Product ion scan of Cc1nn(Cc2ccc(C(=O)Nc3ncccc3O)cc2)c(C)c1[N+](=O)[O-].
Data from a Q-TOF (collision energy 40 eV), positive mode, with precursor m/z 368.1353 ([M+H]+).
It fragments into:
184.1002 100 (C12H12N2+)
258.0876 89 (C13H12N3O3+)
118.0418 73 (C6H4N3+)
199.0874 69 (C12H11N2O+)
227.0820 64 (C13H11N2O2+)
105.0338 26 (C7H5O+)
94.0288 22 (C5H4NO+)
183.0930 17 (C12H11N2+)
213.0906 16
152.0459 15 (C6H6N3O2+)
230.0932 13 (C12H12N3O2+)
209.0717 13 (C13H9N2O+)
90.0467 12 (C7H6+)
212.0912 12
350.1262 11 (C18H16N5O3+)
89.0387 6 (C7H5+)
121.0397 6 (C6H5N2O+)
109.0401 5 (C5H5N2O+)
77.0386 4 (C6H5+)
112.0396 4
